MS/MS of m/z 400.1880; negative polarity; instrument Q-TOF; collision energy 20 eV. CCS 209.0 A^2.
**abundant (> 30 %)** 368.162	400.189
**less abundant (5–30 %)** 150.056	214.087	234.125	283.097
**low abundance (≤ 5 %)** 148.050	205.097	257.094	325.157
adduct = [M-H]-
neutral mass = 401.1951
formula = C21H27N3O5
fragments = 368.162 C20H22N3O4-, 234.125 C12H16N3O2-, 214.087 C13H12NO2-, 150.056 C8H8NO2-
neutral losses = CH4O (methanol) to 368.162
groups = amide; phenol; methoxy; benzene ring; piperidine
smiles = COC1(c2nc(C3CCOCC3)no2)CCN(C(=O)c2cc(C)ccc2O)CC1
